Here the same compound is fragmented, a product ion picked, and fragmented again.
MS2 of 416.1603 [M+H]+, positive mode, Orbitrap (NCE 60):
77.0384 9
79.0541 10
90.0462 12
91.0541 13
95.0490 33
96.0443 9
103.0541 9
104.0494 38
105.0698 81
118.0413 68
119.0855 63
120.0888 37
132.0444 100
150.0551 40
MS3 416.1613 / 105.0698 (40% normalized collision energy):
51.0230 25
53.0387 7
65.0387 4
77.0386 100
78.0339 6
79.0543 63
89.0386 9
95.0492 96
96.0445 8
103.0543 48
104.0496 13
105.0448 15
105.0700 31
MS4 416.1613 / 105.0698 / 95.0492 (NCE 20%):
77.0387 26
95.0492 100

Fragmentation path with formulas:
C24H22N3O4+, minus C16H13N3O4 gives C8H9+
FORMULA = C24H21N3O4
SMILES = O=C(NO)c1ccc(Cn2c(=O)n(CCc3ccccc3)c(=O)c3ccccc32)cc1
